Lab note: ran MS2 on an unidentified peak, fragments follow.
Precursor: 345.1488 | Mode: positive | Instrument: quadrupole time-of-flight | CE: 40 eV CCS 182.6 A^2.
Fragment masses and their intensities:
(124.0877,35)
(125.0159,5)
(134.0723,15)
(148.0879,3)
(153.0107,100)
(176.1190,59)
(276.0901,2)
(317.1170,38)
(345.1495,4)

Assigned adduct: [M+H]+. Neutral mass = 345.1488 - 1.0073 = 344.1415 Da.
71 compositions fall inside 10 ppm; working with C18H21ClN4O (+3.3 ppm; RDBE 10).
Identify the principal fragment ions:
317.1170 C16H18ClN4O+, loss of ethylene (C2H4)
176.1190 C10H14N3+, loss of C8H8ClNO
153.0107 C8H6ClO+, loss of C10H16N4
125.0159 C7H6Cl+, loss of C11H16N4O; chlorobenzyl
124.0877 C6H10N3+, loss of C12H12ClNO
Conclusion: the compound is c1(C)ccc(C(=O)NC2(c3nnc4n3CCCC4)CCC2)c(Cl)c1, formula C18H21ClN4O.
